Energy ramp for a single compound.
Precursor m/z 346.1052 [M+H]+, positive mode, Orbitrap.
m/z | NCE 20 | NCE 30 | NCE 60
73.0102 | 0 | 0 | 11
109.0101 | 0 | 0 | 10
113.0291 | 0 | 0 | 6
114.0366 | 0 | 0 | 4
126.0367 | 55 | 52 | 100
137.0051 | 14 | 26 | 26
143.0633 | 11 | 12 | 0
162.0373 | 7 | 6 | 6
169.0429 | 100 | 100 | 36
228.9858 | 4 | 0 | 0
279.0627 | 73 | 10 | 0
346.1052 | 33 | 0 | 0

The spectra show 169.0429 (C7H9N2OS+) as the strongest signal at low energy, with 126.0367 (C6H8NS+) taking its place at high energy.
Formula	C17H19N3OS2
Smiles	Cc1csc(CCNC(=O)CC(c2ccsc2)n2cccc2)n1
Name	EiM08-39271
